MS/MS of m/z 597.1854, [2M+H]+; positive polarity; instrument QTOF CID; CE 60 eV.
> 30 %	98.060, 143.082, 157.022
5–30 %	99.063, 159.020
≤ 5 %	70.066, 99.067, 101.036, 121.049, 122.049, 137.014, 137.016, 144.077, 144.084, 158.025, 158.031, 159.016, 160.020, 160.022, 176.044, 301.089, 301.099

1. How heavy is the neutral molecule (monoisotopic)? 298.0884
2. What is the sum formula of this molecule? C14H16ClFN2O2
3. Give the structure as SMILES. CC(NC(=O)C1CCCC(=O)N1)c1cccc(Cl)c1F
